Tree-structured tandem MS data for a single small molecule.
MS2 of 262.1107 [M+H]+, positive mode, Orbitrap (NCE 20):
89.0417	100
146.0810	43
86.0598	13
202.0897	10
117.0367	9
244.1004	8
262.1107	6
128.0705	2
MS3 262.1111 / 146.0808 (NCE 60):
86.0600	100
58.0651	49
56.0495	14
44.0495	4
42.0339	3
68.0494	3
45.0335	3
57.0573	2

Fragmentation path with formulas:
C11H20NO4S+, minus C5H8OS gives C6H12NO3+
{"formula": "C11H19NO4S", "smiles": "CSCC(C)C(=O)N1CCOCC1CC(=O)O"}
